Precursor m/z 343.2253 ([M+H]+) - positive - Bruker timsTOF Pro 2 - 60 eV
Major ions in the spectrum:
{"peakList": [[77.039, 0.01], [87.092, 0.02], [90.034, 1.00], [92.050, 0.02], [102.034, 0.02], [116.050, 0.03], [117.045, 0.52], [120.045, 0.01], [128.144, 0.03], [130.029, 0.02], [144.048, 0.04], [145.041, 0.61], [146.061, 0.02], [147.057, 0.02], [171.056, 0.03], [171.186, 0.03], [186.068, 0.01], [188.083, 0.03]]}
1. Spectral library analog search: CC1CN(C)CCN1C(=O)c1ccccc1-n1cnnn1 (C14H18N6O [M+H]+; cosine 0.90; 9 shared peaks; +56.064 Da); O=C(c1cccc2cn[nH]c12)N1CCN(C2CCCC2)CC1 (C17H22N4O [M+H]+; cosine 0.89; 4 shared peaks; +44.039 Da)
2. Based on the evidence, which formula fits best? C18H26N6O
3. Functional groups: amide; tertiary amine; benzene ring; piperazine
4. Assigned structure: CC(C)(C)CCN1CCN(C(=O)c2ccccc2-n2cnnn2)CC1
